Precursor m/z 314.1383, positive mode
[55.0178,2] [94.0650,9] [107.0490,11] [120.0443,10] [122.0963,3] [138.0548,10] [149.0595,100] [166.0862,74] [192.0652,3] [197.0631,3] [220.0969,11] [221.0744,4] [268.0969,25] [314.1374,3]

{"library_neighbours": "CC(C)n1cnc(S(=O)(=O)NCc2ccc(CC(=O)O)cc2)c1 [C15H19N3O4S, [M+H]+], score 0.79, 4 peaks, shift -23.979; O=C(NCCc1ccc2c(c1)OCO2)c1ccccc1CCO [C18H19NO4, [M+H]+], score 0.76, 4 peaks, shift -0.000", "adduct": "[M+H]+", "formula": "C18H19NO4", "precursor_ion": "C18H20NO4+", "fragments": "268.0969 C16H14NO3+, 220.0969 C12H14NO3+, 166.0862 C9H12NO2+, 149.0595 C9H9O2+, 107.0490 C7H7O+", "neutral_losses": "C2H6O (ethanol) to 268.0969", "groups": "ester, amide, benzene ring", "smiles": "CCOC(=O)c1cccc(NC(=O)CCOc2ccccc2)c1", "name": "ethyl 3-(3-phenoxypropanoylamino)benzoate", "instrument": "Orbitrap ID-X", "collision_energy": "NCE 20"}
